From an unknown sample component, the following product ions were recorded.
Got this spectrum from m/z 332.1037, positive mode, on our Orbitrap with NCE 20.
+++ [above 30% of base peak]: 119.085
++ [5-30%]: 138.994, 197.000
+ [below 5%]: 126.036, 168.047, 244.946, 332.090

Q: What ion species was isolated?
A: [M+H]+
Q: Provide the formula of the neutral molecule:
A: C18H18ClNO3
Q: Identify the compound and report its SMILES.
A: Cc1ccc(C(C)NC(=O)COC(=O)c2cccc(Cl)c2)cc1
